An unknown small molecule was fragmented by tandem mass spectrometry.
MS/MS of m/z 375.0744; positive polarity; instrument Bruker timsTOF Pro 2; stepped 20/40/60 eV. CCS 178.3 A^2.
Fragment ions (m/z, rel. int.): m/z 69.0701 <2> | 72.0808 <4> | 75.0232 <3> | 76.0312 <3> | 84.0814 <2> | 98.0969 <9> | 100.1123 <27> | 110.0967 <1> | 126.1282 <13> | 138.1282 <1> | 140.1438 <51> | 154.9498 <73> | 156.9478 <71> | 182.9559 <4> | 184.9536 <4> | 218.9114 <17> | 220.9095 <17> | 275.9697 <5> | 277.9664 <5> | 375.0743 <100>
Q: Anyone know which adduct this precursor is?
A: [M+H]+
Q: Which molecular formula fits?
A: C15H23BrN2O2S
Q: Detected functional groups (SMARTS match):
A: tertiary amine, sulfonamide, benzene ring, piperidine, aryl bromide
Q: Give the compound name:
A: 3-bromo-N-[2-(4-methylpiperidin-1-yl)propyl]benzene-1-sulfonamide
Q: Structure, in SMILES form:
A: CC1CCN(C(C)CNS(=O)(=O)c2cccc(Br)c2)CC1
